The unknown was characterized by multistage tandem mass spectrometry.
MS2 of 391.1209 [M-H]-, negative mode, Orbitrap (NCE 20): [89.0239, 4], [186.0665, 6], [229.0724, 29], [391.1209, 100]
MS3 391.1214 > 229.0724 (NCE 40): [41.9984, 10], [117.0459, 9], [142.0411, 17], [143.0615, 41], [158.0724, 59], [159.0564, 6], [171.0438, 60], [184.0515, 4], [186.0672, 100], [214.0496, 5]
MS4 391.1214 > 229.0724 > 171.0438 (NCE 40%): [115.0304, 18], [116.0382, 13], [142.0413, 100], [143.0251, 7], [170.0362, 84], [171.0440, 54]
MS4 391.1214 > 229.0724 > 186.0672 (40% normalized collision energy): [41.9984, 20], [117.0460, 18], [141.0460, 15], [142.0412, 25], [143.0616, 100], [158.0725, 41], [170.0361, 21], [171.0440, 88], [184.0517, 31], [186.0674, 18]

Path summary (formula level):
C21H16FN4O3- -(C10H7FO)-> C11H9N4O2- -(CHNO)-> C10H8N3O-
Question: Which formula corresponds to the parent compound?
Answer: C21H17FN4O3
Question: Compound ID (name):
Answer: 5-(3-{5-[2-(4-fluorophenyl)cyclopropyl]-1,2,4-oxadiazol-3-yl}phenyl)-5-methylimidazolidine-2,4-dione
Question: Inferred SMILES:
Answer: CC1(c2cccc(-c3noc(C4CC4c4ccc(F)cc4)n3)c2)NC(=O)NC1=O
